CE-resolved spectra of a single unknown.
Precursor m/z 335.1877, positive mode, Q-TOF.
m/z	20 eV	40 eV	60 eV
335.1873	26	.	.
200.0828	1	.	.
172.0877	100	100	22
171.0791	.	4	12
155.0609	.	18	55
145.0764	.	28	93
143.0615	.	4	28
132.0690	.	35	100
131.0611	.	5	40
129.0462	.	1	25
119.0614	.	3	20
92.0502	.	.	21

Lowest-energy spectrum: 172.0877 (C10H10N3+) on top. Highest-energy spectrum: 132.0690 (C8H8N2+) on top.
Question: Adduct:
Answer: [M+H]+
Question: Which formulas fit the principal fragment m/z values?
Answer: 172.0877 C10H10N3+, 155.0609 C10H7N2+, 145.0764 C9H9N2+, 143.0615 C9H7N2+, 132.0690 C8H8N2+, 131.0611 C8H7N2+, 129.0462 C8H5N2+, 119.0614 C7H7N2+
Question: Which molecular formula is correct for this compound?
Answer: C20H22N4O
Question: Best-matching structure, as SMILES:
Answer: c1(C)cc(C)c(NC(=O)CNc2ccccc2-n2cccn2)c(C)c1
